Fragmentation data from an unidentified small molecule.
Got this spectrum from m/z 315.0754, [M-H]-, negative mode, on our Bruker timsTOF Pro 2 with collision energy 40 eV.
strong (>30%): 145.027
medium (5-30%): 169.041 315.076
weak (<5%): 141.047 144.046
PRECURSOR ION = C17H10F3N2O-
FRAGMENTS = 169.041 C10H5N2O-, 145.027 C7H4F3-
FORMULA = C17H11F3N2O
SMILES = O=C(Nc1cnc2ccccc2c1)c1cccc(C(F)(F)F)c1
